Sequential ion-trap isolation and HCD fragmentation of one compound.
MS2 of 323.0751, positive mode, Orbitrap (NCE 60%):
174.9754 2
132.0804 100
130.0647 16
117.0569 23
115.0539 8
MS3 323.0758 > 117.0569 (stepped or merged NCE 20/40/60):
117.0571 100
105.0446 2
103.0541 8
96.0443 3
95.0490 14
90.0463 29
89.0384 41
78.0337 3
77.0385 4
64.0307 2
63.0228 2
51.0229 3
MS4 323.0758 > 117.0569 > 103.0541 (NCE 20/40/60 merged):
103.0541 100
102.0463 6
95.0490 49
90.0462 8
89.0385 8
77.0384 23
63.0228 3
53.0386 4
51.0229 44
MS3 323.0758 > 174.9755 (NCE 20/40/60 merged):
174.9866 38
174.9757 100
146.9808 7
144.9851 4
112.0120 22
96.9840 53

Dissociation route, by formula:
C16H14ClF2N2O+ -(C8H7ClF2NO)-> C8H7N+ -(N)-> C8H7+
C16H14ClF2N2O+ -(C9H12N2)-> C7H2ClF2O+
What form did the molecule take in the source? [M+H]+
Molecular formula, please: C16H13ClF2N2O
Report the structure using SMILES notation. O=C(NC1CCc2ncccc2C1)c1cc(F)c(Cl)cc1F
